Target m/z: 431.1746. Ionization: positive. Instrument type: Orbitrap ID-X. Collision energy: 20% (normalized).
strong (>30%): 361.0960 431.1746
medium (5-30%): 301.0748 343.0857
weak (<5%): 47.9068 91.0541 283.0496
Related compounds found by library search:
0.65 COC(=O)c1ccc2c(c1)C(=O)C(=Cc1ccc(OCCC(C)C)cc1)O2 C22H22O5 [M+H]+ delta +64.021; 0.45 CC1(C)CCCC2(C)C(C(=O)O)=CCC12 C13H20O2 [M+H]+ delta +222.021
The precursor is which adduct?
[M+H]+
What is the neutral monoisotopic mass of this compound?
430.1675
MolecularFormula:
C21H26N4O4S
Write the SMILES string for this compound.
CCCCCOC(=O)CSc1nc2c(c(=O)n(Cc3ccccc3)c(=O)n2C)n1C
